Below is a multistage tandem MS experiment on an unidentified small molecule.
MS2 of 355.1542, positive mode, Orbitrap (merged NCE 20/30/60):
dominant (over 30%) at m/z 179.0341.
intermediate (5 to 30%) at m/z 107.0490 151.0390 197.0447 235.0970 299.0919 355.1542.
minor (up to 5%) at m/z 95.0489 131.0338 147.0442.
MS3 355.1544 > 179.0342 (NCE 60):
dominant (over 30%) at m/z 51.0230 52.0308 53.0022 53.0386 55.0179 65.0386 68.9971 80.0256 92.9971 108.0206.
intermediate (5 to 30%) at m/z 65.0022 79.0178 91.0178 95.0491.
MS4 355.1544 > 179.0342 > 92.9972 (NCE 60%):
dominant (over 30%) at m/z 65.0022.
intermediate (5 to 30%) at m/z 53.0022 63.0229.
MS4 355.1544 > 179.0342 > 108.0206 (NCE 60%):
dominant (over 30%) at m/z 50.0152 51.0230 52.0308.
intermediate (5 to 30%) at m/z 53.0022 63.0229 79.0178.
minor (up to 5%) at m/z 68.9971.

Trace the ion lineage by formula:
C21H23O5+ -(C12H16O)-> C9H7O4+ -(C3H3O2)-> C6H4O2+
1. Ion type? [M+H]+
2. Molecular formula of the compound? C21H22O5
3. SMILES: COc1cc(O)c(CC=C(C)C)c2c1C(=O)CC(c1ccc(O)cc1)O2
4. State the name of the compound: Isoxanthohumol(Sophora)
5. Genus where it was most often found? Humulus
